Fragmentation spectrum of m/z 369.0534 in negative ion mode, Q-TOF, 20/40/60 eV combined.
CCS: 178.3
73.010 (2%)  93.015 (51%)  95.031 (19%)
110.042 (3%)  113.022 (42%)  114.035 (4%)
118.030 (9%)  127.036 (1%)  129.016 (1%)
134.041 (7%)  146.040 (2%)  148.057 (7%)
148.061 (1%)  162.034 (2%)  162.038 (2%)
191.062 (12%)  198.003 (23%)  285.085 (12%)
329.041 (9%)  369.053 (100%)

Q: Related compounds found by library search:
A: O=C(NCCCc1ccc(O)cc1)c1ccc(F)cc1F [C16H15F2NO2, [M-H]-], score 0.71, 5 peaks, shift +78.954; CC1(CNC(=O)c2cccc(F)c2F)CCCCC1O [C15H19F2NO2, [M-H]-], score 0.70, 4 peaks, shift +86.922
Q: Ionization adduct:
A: [M-H]-
Q: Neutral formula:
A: C16H13F3N2O3S
Q: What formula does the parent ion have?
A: C16H12F3N2O3S-
Q: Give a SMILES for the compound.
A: Fc1cccc(F)c1S(=O)(=O)NC1CCN(c2ccccc2F)C1=O
